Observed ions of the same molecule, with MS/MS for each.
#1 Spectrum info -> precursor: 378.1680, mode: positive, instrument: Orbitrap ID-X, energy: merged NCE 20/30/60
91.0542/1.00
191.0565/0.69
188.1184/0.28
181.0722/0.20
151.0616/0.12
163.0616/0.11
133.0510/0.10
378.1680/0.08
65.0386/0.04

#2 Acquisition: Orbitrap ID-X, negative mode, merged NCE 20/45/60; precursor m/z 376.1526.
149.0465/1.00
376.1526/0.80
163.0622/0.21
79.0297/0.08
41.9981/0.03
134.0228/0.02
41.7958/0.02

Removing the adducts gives 377.1607 from 378.1680 as [M+H]+, 377.1599 from 376.1526 as [M-H]-.
Q: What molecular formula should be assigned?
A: C19H19N7O2
Q: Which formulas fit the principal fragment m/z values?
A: from the [M-H]- precursor, 163.0622 C7H7N4O-, 149.0465 C6H5N4O-, 79.0297 C4H3N2-
Q: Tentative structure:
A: Cc1cc(NC(=O)Cn2cnc3c(cnn3C)c2=O)n(Cc2ccccc2)n1
